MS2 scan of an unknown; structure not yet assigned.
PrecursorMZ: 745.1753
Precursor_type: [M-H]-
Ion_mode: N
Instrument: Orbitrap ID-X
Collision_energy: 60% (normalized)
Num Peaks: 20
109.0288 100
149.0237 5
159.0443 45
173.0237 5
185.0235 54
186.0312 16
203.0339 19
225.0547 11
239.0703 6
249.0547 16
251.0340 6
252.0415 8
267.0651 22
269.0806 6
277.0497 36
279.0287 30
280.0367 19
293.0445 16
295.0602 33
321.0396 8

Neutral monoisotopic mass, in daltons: 746.1847
State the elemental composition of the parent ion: C38H33O16-
Formula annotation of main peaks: 185.0235 C11H5O3-, 159.0443 C10H7O2-, 109.0288 C6H5O2-
Formula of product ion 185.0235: C11H5O3-
Neutral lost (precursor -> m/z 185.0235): C27H28O13
Deduce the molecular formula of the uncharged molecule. C38H34O16
Total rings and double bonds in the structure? 22
Is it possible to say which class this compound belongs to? 2-arylbenzofuran flavonoids
Which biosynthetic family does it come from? Shikimates and Phenylpropanoids / Lignans
Which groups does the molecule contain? ester, phenol, methoxy, benzene ring
Any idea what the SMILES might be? COC(=O)C(Cc1ccc(O)c(O)c1)OC(=O)C=Cc1ccc(O)c2c1C(C(=O)OC(Cc1ccc(O)c(O)c1)C(=O)OC)C(c1ccc(O)c(O)c1)O2
Name: Dimethyl lithospermate B
Known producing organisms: Salvia przewalskii, Cynoglossum stylosum
